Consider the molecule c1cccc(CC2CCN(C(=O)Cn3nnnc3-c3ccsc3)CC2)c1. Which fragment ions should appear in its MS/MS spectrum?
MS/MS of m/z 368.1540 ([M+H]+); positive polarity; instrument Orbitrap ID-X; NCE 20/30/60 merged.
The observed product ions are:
56.0493 = 28
70.0648 = 11
82.0648 = 31
91.0539 = 42
110.0056 = 25
129.0696 = 11
174.1277 = 100
188.1432 = 27
202.1226 = 11
216.1384 = 67
325.1369 = 9
368.1536 = 40
